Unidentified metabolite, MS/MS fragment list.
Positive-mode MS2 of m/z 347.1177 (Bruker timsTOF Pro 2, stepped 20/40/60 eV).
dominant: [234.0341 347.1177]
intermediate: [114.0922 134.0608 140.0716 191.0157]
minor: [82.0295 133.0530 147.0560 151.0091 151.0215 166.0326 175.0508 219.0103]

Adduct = [M+H]+
Neutral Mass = 346.1100
Formula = C16H18N4O3S
Rdbe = 10
Smiles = COc1ccc(-c2nnc(NC(=O)N3CC4CCC(C3)O4)s2)cc1
